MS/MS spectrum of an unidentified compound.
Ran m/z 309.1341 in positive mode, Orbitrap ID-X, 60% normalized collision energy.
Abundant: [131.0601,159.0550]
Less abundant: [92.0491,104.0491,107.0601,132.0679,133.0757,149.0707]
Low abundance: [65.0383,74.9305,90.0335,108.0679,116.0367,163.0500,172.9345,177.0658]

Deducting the [M+H]+ adduct from the precursor gives 309.1341 - 1.0073 = 308.1268 Da.
We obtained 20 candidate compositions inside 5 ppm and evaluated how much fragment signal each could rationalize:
C12H17ClN8 +1.1 ppm, 96%
C17H16N4O2 -1.6 ppm, 98%
C8H18FN8O2P -2.0 ppm, 60%
C10H13FN10O +3.4 ppm, 96%
C10H16N10S -3.9 ppm, 69%
Candidates C17H16N4O2 and C12H17ClN8 share identical fragment coverage; final call C17H16N4O2 (-1.6 ppm, RDBE 12).
Sub-formulas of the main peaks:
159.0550 C9H7N2O+, loss of C8H10N2O
149.0707 C8H9N2O+, loss of C9H8N2O
133.0757 C8H9N2+, loss of C9H8N2O2
132.0679 C8H8N2+, loss of C9H9N2O2
131.0601 C8H7N2+, loss of C9H10N2O2
107.0601 C6H7N2+, loss of C11H10N2O2
92.0491 C6H6N+, loss of C11H11N3O2
Give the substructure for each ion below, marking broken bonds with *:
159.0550 *C(=O)c1cccc2ncn(C)c12
149.0707 *Nc1ccc(NC(C)=O)cc1
133.0757 *c1cccc2ncn(C)c12
132.0679 *c1cccc2ncn(C)c12
The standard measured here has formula C17H16N4O2 and structure CC(=O)Nc1ccc(NC(=O)c2cccc3ncn(C)c23)cc1.
